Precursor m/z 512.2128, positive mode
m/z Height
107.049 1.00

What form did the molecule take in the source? [M+NH4]+. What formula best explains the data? C24H30O11. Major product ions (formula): 107.049 C7H7O+. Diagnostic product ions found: 107.049 = hydroxybenzyl. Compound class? Organooxygen compounds / Carbohydrates and carbohydrate conjugates. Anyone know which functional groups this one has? ester, phenol, alcohol, glycoside, benzene ring. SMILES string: CC(O)C(O)(Cc1ccc(O)cc1)C(=O)OCc1ccc(OC2OC(CO)C(O)C(O)C2O)cc1. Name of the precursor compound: challenge-204. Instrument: Orbitrap ID-X. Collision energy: NCE 20.
